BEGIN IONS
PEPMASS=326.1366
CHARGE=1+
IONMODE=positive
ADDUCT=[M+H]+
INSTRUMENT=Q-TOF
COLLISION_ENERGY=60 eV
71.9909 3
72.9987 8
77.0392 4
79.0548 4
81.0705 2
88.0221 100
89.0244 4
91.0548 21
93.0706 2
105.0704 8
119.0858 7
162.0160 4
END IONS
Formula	C15H23N3OS2
Smiles	CN(C)c1nnc(SCC2(O)C3CC4CC(C3)CC2C4)s1
